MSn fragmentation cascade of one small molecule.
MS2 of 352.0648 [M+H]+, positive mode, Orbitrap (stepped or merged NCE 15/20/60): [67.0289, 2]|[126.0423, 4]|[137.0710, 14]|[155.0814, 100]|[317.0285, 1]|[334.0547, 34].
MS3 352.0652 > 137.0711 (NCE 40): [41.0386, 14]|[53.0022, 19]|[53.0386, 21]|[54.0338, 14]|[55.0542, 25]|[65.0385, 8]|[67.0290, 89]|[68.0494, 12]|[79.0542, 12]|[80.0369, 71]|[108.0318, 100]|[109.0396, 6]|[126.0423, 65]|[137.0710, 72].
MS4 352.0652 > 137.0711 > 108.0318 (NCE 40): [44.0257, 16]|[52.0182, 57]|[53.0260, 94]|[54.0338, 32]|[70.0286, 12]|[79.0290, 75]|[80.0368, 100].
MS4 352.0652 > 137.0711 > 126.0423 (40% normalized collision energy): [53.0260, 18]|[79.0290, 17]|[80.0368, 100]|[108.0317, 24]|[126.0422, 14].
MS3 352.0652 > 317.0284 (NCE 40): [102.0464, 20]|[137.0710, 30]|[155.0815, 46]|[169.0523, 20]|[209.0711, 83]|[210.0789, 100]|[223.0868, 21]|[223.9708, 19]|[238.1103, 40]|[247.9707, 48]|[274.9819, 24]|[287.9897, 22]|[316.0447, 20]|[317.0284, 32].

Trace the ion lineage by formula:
C15H19BrN3O2+ -(C8H10BrNO)-> C7H9N2O+ -(C2H5)-> C5H4N2O+
C15H19BrN3O2+ -(H5NO)-> C15H14BrN2O+
- what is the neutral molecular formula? C15H18BrN3O2
- Canonical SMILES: CCCc1cc(C(=O)NCC(O)c2cccc(Br)c2)n[nH]1
